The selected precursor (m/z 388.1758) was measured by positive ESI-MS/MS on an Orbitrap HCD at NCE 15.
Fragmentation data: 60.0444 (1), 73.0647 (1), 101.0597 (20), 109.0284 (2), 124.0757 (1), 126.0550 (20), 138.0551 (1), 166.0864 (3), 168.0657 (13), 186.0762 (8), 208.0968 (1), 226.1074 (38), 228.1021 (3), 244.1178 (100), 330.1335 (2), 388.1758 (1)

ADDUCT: [M+H]+
FORMULA: C21H25NO6
GROUPS: amide, alcohol, benzene ring
SMILES: CC(=O)NC1C(Oc2cccc3ccccc23)OC2COC(C)(C)OC2C1O
